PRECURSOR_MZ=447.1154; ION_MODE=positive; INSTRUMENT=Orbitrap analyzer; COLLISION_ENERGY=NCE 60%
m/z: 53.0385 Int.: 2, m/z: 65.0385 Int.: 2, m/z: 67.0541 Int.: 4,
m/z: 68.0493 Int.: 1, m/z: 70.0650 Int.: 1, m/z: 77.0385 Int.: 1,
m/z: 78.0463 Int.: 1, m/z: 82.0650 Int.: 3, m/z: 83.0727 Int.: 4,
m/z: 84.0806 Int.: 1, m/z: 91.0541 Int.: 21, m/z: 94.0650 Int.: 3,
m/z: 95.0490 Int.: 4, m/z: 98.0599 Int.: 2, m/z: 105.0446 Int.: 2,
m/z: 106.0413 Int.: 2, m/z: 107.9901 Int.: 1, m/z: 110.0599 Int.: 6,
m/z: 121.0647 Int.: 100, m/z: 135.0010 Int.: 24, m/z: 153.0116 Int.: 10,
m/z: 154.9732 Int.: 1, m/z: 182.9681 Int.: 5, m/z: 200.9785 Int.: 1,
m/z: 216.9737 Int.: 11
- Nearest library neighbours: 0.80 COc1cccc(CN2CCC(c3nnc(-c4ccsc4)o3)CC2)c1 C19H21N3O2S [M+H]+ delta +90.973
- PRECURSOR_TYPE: [M+H]+
- Which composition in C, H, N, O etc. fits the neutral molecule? C20H22N4O4S2
- Structure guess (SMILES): O=S(=O)(c1cccc2nsnc12)N1CCCC(C(=O)NCc2cccc(OC)c2)C1
- What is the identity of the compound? 1-(2,1,3-benzothiadiazol-4-ylsulfonyl)-N-(3-methoxybenzyl)-3-piperidinecarboxamide
